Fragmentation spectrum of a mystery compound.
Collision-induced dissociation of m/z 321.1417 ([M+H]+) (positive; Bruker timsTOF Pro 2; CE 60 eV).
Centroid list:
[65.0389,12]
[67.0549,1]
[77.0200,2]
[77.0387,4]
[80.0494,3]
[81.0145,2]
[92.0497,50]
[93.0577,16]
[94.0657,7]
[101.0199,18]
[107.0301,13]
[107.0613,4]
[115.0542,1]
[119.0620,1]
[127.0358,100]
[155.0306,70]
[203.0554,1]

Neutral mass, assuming [M+H]+: 321.1417 - 1.0073 = 320.1344 Da.
Taking C17H18F2N2O2 from the 45 candidates at 10 ppm (+2.5 ppm error, RDBE 9).
Fragment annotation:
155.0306 C8H5F2O+, loss of C9H14N2O
127.0358 C7H5F2+, loss of C10H14N2O2
93.0577 C6H7N+, loss of C11H12F2NO2
92.0497 C6H6N+, loss of C11H13F2NO2
77.0387 C6H5+, loss of C11H14F2N2O2; phenyl
Thus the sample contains 2,5-difluoro-N-(2-methoxyethyl)-4-methyl-N-[(pyridin-3-yl)methyl]benzamide (C17H18F2N2O2), drawn as COCCN(Cc1cccnc1)C(=O)c1cc(F)c(C)cc1F.
